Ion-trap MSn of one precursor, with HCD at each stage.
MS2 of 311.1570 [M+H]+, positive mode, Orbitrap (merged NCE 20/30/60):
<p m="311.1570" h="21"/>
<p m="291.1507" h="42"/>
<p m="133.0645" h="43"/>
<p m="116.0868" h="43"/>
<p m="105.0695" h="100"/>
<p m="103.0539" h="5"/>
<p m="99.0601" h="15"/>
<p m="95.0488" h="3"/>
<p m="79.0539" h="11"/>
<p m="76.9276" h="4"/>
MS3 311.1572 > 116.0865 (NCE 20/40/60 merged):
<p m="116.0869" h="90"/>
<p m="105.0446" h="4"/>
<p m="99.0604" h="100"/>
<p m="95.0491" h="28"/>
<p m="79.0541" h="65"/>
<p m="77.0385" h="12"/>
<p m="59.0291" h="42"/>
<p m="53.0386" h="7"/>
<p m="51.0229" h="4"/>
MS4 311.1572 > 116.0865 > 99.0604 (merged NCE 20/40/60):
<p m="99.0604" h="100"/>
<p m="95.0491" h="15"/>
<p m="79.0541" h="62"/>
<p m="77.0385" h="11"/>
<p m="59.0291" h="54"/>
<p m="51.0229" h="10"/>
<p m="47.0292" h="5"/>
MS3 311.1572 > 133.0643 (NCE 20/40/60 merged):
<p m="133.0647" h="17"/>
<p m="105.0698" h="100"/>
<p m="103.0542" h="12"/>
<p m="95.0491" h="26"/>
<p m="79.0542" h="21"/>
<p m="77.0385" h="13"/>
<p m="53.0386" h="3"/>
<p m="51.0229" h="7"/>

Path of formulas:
C16H21F2N2O2+ -(C10H10FNO2)-> C6H11FN+ -(H3N)-> C6H8F+
C16H21F2N2O2+ -(C7H12F2N2O)-> C9H9O+
1. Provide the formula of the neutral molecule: C16H20F2N2O2
2. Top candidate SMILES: C1CC(F)(F)CCC1NC(=O)NCc1ccc2c(c1)COC2
